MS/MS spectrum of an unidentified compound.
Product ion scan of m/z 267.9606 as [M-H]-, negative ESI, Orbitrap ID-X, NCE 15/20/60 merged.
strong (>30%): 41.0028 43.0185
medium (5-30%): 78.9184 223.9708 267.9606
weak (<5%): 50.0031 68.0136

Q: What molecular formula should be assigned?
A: C10H8BrNO3
Q: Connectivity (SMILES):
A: O=C(O)C1CC(c2cccc(Br)c2)=NO1
